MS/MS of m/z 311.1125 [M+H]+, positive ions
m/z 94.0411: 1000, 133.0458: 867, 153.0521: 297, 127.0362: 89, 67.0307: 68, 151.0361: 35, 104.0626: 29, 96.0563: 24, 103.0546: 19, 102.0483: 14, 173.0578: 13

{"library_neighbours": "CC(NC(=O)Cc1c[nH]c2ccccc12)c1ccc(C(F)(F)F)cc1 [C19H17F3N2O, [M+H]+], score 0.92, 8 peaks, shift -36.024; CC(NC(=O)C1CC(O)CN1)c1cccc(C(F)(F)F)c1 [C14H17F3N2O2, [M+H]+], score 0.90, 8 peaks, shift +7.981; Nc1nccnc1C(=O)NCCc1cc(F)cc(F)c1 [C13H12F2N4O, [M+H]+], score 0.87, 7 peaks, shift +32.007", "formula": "C14H13F3N4O", "precursor_ion": "C14H14F3N4O+", "smiles": "Nc1nccnc1C(=O)NCCc1ccc(C(F)(F)F)cc1", "instrument": "Bruker timsTOF Pro 2", "collision_energy": "60 eV", "ccs": "165.8"}
